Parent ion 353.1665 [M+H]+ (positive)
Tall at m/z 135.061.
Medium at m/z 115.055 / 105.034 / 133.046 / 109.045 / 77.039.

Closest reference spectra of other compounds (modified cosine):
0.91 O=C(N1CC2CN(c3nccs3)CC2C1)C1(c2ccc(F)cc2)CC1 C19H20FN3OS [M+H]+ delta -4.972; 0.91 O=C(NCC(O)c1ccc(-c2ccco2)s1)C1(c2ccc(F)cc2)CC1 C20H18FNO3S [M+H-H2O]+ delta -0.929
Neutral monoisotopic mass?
352.1587
Formula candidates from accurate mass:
C15H29ClN2O3S (+1.4 ppm), C21H21FN2O2 (+1.5 ppm), C11H22F2N8OS (-3.7 ppm), C20H26ClFO2 (-3.7 ppm); 59 CHNOPSFCl formulas within 10 ppm
Chemical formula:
C21H21FN2O2
Equivalents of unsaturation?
12
What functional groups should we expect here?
amide, benzene ring, piperazine, aryl fluoride
Annotated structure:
O=C(c1ccccc1)N1CCN(C(=O)C2(c3ccc(F)cc3)CC2)CC1
What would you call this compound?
1-benzoyl-4-[1-(4-fluorophenyl)cyclopropanecarbonyl]piperazine
Instrument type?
Bruker timsTOF Pro 2
Which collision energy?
40 eV
Collision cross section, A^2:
185.4
